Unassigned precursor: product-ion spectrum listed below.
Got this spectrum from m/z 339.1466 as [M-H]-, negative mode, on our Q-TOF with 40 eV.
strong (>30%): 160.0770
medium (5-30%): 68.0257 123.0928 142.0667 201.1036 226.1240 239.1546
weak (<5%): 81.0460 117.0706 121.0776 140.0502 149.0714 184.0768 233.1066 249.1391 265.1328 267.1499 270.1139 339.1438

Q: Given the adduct [M-H]-, what is the neutral mass? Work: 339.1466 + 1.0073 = 340.1539 Da.
51 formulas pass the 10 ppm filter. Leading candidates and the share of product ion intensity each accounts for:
C9H22FN8O3P +0.7 ppm, 100%
C18H20N4O3 +1.0 ppm, 100%
C11H20N10OS -1.0 ppm, 100%
C15H21FN4O4 -2.4 ppm, 100%
Equal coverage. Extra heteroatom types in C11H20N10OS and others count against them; C18H20N4O3 stands (+1.0 ppm, RDBE 11).
Sub-formulas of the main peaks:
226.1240 C15H16NO-, loss of C3H3N3O2
160.0770 C10H10NO-, loss of C8H9N3O2
142.0667 C10H8N-, loss of C8H11N3O3
117.0706 C9H9-, loss of C9H10N4O3
68.0257 C2H2N3-, loss of C16H17NO3
Which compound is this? (3R,4S)-3-(2,3-dihydro-1H-indene-4-amido)-4-(1H-1,2,3-triazol-1-yl)cyclopentane-1-carboxylic acid, C18H20N4O3, SMILES O=C(NC1CC(C(=O)O)CC1n1ccnn1)c1cccc2c1CCC2.
